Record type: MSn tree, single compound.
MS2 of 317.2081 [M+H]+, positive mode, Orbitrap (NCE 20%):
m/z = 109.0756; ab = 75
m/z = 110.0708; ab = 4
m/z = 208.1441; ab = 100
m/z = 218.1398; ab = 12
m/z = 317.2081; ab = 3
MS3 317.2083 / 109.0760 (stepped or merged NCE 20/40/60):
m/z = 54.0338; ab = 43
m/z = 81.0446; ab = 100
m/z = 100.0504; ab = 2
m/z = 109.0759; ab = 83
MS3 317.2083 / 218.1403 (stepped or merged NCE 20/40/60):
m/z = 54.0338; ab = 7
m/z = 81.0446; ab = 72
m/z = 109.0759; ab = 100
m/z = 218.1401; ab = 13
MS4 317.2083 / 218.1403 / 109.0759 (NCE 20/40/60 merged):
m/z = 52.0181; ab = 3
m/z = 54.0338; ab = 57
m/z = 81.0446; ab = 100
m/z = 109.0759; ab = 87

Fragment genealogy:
C16H25N6O+, minus C10H16N4O gives C6H9N2+
1. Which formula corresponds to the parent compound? C16H24N6O
2. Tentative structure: CCn1cc(CN2CC(OC)CC2c2nnc3n2CCC3)cn1
